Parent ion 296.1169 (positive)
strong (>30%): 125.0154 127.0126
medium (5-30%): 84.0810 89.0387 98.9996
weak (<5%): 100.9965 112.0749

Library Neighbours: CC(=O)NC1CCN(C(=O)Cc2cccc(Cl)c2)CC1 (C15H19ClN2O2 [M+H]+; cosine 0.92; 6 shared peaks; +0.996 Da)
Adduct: [M+H]+
Neutral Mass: 295.1088
Formula: C14H18ClN3O2
Precursor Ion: C14H19ClN3O2+
Smiles: NC(=O)N1CCCC(C(=O)NCc2ccccc2Cl)C1
Instrument: Bruker timsTOF Pro 2
Collision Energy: 60 eV
Ccs: 165.6
